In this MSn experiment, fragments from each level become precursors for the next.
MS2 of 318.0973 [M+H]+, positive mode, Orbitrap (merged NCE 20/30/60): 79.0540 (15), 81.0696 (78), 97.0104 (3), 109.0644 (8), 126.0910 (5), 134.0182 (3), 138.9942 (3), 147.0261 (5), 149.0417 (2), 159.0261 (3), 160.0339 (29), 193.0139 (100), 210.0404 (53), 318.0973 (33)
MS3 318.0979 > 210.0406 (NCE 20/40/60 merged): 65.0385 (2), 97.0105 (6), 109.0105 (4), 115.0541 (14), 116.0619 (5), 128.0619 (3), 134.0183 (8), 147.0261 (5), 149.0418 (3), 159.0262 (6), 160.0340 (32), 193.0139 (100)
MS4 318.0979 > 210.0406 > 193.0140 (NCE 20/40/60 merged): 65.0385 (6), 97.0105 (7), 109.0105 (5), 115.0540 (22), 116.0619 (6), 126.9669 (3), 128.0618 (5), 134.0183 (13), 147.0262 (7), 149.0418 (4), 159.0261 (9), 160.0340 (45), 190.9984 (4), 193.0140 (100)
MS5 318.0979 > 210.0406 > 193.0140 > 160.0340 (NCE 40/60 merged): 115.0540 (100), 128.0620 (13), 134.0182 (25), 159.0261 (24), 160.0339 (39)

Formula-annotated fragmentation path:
C17H20NOS2+ -(C7H8O)-> C10H12NS2+ -(H3N)-> C10H9S2+ -(HS)-> C10H8S+
Formula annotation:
C17H19NOS2
Top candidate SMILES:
O=C(NCCc1ccc(-c2cccs2)s1)C1CC=CCC1
What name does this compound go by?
N-(2-{[2,2'-bithiophene]-5-yl}ethyl)cyclohex-3-ene-1-carboxamide
